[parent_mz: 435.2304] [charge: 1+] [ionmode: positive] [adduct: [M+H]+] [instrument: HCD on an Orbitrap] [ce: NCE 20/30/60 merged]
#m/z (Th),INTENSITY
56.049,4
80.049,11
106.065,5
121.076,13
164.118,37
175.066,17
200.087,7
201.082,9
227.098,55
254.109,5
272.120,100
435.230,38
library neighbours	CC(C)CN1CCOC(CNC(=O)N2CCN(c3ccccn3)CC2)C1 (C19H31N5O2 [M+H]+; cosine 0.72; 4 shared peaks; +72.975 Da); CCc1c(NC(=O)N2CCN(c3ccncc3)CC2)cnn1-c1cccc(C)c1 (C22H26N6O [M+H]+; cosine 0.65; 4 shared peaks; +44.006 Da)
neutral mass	434.2230
formula	C24H27FN6O
smiles	O=C(c1cnn(-c2cccc(F)c2)c1C1CCNCC1)N1CCN(c2ccccn2)CC1
name	1-[1-(3-FLUOROPHENYL)-5-(PIPERIDIN-4-YL)-1H-PYRAZOLE-4-CARBONYL]-4-(PYRIDIN-2-YL)PIPERAZINE
